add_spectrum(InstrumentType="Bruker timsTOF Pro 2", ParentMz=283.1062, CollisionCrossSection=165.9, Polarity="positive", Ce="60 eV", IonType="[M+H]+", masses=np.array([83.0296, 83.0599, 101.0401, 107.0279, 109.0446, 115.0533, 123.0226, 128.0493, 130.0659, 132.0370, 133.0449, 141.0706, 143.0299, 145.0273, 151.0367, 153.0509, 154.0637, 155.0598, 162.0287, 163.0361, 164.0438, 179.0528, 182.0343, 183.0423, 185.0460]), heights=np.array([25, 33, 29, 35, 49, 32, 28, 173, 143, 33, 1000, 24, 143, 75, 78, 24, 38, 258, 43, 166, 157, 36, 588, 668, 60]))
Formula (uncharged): C14H13F3N2O. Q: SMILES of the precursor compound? O=C(NCC#Cc1cccc(C(F)(F)F)c1)NC1CC1.
